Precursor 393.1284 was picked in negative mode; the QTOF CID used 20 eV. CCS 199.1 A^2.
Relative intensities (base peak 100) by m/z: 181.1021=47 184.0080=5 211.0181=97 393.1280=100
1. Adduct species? [M-H]-
2. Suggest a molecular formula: C22H22N2O3S
3. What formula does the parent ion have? C22H21N2O3S-
4. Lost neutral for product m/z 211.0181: C14H14
5. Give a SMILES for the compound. CC(CNS(=O)(=O)c1ccc(C(N)=O)cc1)(c1ccccc1)c1ccccc1
